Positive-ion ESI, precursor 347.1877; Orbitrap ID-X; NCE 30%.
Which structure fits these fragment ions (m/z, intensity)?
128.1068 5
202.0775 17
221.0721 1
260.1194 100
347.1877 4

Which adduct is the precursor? [M+H]+. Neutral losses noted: C4H9NO (morpholine) to 260.1194. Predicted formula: C18H23FN4O2. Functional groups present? amide, tertiary amine, benzene ring, morpholine, aryl fluoride. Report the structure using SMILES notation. Cc1nc2cc(F)cc(C(=O)NC(C)CN3CCOCC3)c2nc1C.
